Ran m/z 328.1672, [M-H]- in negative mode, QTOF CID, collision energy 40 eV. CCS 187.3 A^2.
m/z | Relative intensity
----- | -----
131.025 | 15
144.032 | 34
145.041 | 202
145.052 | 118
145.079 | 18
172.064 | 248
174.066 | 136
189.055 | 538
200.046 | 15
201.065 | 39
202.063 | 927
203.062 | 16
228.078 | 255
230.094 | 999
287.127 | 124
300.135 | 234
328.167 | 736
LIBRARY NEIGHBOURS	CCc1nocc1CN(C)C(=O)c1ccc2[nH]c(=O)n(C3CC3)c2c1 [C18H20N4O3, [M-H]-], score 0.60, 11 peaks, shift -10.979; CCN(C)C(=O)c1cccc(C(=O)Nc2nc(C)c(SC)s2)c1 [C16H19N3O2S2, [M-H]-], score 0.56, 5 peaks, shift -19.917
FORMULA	C18H23N3O3
SMILES	CN(C(=O)c1ccc2c(c1)[nH]c(=O)n2C1CC1)C1(C)CCOCC1
